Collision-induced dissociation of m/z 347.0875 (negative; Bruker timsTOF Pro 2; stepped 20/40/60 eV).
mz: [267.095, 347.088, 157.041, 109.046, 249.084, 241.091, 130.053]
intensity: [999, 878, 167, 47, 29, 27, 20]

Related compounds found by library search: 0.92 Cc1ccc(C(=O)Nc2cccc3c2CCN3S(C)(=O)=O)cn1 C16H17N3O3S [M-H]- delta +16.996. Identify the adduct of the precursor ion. [M-H]-. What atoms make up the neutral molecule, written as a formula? C17H17FN2O3S. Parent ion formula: C17H16FN2O3S-. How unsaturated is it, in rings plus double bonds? 10. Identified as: 4-fluoro-N-(1-methanesulfonyl-2,3-dihydro-1H-indol-4-yl)-3-methylbenzamide. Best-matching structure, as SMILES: Cc1cc(C(=O)Nc2cccc3c2CCN3S(C)(=O)=O)ccc1F.
